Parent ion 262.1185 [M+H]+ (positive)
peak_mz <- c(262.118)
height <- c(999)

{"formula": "C13H15N3O3", "smiles": "COc1cc(OC)cc(-c2nnc3n2CCOC3)c1", "instrument": "Orbitrap ID-X", "collision_energy": "20% (normalized)"}
